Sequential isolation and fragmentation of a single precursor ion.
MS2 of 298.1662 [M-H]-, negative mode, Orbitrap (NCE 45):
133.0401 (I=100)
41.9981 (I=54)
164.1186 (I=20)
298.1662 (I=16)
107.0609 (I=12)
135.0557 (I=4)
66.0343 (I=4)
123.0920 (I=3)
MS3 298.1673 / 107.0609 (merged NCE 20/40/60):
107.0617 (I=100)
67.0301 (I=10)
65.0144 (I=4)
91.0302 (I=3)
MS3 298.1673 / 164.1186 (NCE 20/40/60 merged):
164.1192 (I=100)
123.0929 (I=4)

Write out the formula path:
C16H20N5O-, minus C10H13N3O gives C6H7N2-
C16H20N5O-, minus C7H6N2O gives C9H14N3-
Formula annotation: C16H21N5O. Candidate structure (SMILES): C1C(Cc2cnn(C)c2)CCN1C(=O)Nc1ccnc(C)c1.
